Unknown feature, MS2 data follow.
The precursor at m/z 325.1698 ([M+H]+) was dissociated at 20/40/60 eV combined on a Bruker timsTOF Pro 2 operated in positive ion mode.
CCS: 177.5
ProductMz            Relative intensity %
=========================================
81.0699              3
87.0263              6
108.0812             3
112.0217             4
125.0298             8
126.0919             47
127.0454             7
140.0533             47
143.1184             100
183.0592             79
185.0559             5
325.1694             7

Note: [M+H]+ assumed; M = 325.1698 - 1.0073 = 324.1625 Da.
33 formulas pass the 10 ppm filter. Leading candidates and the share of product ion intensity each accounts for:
C15H24N4O2S +1.6 ppm, 98%
C12H25FN4O3S -1.9 ppm, 73%
C14H26ClFN2O3 +2.9 ppm, 74%
C13H29N2O3PS -3.5 ppm, 73%
The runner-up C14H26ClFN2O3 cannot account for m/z 140.0533, which C15H24N4O2S explains as C7H10NS+.
Chosen: C15H24N4O2S. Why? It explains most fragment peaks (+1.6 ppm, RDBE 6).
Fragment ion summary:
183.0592 C8H11N2OS+, loss of C7H14N2O
143.1184 C7H15N2O+, loss of C8H10N2OS
140.0533 C7H10NS+, loss of C8H15N3O2
127.0454 C6H9NS+, loss of C9H16N3O2
126.0919 C7H12NO+, loss of C8H13N3OS
125.0298 C6H7NS+, loss of C9H18N3O2
112.0217 C5H6NS+, loss of C10H19N3O2
Fragments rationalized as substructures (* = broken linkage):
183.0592 *C(=O)NCCc1ncc(CC)s1
143.1184 *N1CCCC(CC(N)=O)C1
140.0533 *CCc1ncc(CC)s1
127.0454 *Cc1ncc(CC)s1
This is 3-(carbamoylmethyl)-N-[2-(5-ethyl-1,3-thiazol-2-yl)ethyl]piperidine-1-carboxamide (C15H24N4O2S): CCc1cnc(CCNC(=O)N2CCCC(CC(N)=O)C2)s1
